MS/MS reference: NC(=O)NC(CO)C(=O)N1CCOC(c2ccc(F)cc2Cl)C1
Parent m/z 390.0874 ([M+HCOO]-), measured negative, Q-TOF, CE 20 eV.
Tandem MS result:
99.021:696 129.030:104[C4H5N2O3-] 171.001:292[C8H5ClFO-] 214.043:74 271.067:104[C12H13ClFN2O2-] 314.071:999[C13H14ClFN3O3-] 344.086:21 390.089:76
CCS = 183.1
